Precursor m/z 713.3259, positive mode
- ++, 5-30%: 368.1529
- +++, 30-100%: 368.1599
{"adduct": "[2M+Na]+", "neutral_mass": "345.1689", "formula": "C18H23N3O4", "instrument": "Bruker timsTOF Pro 2", "collision_energy": "20 eV", "ccs": "255.2"}
